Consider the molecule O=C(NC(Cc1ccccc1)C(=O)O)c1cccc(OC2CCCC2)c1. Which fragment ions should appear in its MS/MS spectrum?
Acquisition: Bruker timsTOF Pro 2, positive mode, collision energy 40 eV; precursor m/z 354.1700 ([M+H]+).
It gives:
strong (>30%): 121.0291 189.0920
medium (5-30%): 93.0346
weak (<5%): 120.0817
